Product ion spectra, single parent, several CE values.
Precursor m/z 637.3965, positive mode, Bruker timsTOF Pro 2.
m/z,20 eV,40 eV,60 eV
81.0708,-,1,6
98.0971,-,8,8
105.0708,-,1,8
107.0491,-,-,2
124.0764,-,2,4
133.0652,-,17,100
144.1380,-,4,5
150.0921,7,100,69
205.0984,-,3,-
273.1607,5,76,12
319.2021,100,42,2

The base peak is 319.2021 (C18H27N2O3+) when the collision energy is low and 133.0652 (C9H9O+) when it is high.
1. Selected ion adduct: [2M+H]+
2. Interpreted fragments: 319.2021 C18H27N2O3+; 273.1607 C16H21N2O2+; 150.0921 C9H12NO+; 133.0652 C9H9O+
3. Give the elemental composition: C18H26N2O3
4. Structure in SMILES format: CCOC1CC(CCNC(=O)NC2COc3ccccc3C2)C1
